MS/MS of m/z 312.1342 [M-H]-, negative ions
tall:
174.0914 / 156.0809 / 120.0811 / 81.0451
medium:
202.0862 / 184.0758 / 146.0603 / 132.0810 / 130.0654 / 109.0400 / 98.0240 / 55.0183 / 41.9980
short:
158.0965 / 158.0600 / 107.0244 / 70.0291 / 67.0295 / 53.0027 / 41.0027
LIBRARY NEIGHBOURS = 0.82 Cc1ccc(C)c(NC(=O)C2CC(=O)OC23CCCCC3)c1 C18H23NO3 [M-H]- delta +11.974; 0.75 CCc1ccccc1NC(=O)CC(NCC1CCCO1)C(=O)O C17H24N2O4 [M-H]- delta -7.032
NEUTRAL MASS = 313.1426
FORMULA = C17H19N3O3
RDBE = 10
SMILES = Cc1ccc(NC(=O)CCC(=O)NN=Cc2ccco2)c(C)c1
INSTRUMENT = Orbitrap ID-X
COLLISION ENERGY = 60% (normalized)
